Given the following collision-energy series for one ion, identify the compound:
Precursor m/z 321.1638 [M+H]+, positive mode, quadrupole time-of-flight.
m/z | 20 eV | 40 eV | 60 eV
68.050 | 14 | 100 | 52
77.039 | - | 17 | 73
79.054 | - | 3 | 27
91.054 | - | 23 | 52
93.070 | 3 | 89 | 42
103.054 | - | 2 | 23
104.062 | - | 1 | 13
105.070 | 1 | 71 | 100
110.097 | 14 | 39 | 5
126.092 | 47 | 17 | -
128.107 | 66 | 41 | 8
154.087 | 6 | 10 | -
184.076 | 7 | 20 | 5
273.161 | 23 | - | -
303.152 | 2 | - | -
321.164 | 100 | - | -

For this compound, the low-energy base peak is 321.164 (C17H25N2O2S+) and the high-energy base peak is 105.070 (C8H9+).
Molecular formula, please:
C17H24N2O2S
Elucidated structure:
CSCc1cccc(CNC(=O)N2C3CCC2CC(O)C3)c1
